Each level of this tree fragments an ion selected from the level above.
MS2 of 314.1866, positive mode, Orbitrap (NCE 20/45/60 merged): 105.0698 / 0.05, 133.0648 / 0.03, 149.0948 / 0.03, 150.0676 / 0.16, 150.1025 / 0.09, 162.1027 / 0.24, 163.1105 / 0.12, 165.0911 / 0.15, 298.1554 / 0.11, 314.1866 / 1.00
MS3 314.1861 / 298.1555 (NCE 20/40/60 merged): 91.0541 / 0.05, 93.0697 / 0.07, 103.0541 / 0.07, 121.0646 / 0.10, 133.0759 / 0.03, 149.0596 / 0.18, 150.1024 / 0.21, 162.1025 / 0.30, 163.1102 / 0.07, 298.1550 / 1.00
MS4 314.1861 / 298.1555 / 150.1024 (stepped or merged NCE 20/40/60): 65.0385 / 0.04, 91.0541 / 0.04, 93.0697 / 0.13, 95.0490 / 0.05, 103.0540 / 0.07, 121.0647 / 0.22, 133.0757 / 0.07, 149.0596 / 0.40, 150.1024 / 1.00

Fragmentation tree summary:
C18H24N3O2+, minus CH4 gives C17H20N3O2+, minus C9H8O2 gives C8H12N3+
Adduct: [M+H]+
Formula: C18H23N3O2
Smiles: n1c(C)nc2c(c1NCCc1ccc(OC)c(OC)c1)CCC2
Name: N-[2-(3,4-dimethoxyphenyl)ethyl]-2-methyl-5H,6H,7H-cyclopenta[d]pyrimidin-4-amine
